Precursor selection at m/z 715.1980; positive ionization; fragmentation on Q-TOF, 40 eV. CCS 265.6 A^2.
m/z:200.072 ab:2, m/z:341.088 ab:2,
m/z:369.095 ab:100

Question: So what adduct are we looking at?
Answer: [2M+Na]+
Question: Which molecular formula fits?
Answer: C17H13F3N4O
